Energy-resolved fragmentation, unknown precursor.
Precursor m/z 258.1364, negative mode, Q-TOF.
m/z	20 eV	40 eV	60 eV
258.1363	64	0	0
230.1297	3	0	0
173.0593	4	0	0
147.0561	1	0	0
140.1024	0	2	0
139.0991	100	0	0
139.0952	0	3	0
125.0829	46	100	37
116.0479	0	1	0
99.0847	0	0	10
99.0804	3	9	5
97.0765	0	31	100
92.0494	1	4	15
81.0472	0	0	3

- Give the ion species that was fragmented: [M-H]-
- For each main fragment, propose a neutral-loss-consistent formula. 139.0991 C6H11N4-, 125.0829 C5H9N4-, 92.0494 C6H6N-
- Which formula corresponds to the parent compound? C13H17N5O
- Please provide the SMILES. c1(C(C)(C)C)nnnn1CC(=O)Nc1ccccc1
- Structure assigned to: 2-(5-tert-butyl-1H-1,2,3,4-tetrazol-1-yl)-N-phenylacetamide
